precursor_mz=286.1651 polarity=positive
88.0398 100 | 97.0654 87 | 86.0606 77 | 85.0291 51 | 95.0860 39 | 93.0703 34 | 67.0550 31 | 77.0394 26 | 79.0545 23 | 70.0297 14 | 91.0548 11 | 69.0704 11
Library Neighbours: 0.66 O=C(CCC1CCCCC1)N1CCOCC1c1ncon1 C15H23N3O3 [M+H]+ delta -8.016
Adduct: [M+H]+
Formula: C14H23NO5
Precursor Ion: C14H24NO5+
Rdbe: 4
Groups: carboxylic acid, amide, morpholine
Smiles: CC1OC(C)C(C(=O)N2CCOC(CC(=O)O)C2)C1C
Instrument: Bruker timsTOF Pro 2
Collision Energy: 60 eV
Ccs: 163.2
